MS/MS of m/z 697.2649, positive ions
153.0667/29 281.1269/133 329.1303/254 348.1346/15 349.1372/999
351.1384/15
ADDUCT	[2M+H]+
NEUTRAL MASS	348.1285
FORMULA	C18H18F2N2O3
RDBE	10
SMILES	c1c(C(=O)NC2CCCc3cc(OC(F)F)ccc32)ccn(C)c1=O
INSTRUMENT	Bruker timsTOF Pro 2
COLLISION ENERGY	40 eV
CCS	253.7
